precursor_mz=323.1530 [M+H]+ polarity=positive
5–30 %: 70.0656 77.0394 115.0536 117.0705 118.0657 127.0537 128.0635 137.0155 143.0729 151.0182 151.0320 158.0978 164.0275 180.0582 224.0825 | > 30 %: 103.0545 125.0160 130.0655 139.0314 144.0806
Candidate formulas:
C16H28Cl2O2 (-2.8 ppm), C17H23ClN2O2 (+2.8 ppm), C23H18N2 (-4.0 ppm), C13H27N2O3PS (-7.1 ppm); 40 CHNOPSFCl formulas within 10 ppm
Suggest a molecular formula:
C17H23ClN2O2
Identify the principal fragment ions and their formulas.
180.0582 C10H11ClN+, 144.0806 C10H10N+, 139.0314 C8H8Cl+, 130.0655 C9H8N+, 128.0635 C10H8+, 125.0160 C7H6Cl+, 117.0705 C9H9+, 103.0545 C8H7+
Which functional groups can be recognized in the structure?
amide, tertiary amine, benzene ring, morpholine, pyrrolidine, aryl chloride
Structural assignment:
CC(C(=O)N1CCCC1)N1CCOC(c2ccccc2Cl)C1
Which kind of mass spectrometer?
Bruker timsTOF Pro 2
CE:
60 eV
CCS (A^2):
174.7
